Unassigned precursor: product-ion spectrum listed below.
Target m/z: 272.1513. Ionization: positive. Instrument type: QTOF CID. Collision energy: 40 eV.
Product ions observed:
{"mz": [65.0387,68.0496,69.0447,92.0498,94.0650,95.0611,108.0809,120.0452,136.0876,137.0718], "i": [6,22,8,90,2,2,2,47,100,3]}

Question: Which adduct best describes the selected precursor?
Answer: [M+H]+
Question: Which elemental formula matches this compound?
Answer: C14H17N5O
Question: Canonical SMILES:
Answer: Cc1cncc(C(=O)NC2CCCn3nc(C)nc32)c1
